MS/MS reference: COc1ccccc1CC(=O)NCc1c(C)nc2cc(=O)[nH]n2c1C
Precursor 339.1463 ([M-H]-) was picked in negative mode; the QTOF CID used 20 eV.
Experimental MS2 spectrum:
major [>30%]: 174.067 [C9H8N3O-] 339.147 [C18H19N4O3-]. moderate [5-30%]: 162.067 [C8H8N3O-] 164.072 [C9H10NO2-].
Collision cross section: 180.4
